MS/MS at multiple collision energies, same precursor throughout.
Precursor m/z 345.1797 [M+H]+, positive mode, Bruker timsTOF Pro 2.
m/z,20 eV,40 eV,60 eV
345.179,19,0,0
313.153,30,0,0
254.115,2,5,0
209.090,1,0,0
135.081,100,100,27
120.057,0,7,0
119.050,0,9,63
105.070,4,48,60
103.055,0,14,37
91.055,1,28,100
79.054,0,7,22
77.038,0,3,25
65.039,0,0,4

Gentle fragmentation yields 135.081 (C9H11O+) as the main ion, while stronger fragmentation makes 91.055 (C7H7+) the main ion.
Formula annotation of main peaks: 313.153 C16H20F3N2O+; 135.081 C9H11O+; 119.050 C8H7O+; 105.070 C8H9+; 103.055 C8H7+; 91.055 C7H7+; 79.054 C6H7+; 77.038 C6H5+
Formula: C17H23F3N2O2
Molecular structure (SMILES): FC(F)(F)C1CCC(NC(C)=O)CN1Cc1ccc(COC)cc1
